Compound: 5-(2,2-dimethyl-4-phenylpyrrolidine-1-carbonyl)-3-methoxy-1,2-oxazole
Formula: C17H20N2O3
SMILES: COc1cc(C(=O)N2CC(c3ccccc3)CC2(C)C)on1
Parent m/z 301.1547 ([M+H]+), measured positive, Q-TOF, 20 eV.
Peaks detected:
Tall at m/z 159.1170 245.0923 301.1548 117.0701.
Medium at m/z 155.0454 126.0189 202.0863 143.0456.
CCS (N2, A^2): 174.0
